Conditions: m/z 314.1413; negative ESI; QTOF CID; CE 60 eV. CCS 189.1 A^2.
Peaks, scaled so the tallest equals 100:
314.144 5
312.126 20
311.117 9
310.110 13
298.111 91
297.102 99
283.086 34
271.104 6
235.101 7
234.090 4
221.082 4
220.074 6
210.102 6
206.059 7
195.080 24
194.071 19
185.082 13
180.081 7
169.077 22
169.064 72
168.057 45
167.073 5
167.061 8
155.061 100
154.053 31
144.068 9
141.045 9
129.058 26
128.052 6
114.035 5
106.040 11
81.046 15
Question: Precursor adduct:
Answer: [M-H]-
Question: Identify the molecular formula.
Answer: C19H17N5
Question: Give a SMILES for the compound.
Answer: Cc1cc(Nc2ccc3[nH]c(C)cc3c2)nc(-c2ccccn2)n1
Question: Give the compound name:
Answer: 2-methyl-N-[6-methyl-2-(pyridin-2-yl)pyrimidin-4-yl]-1H-indol-5-amine
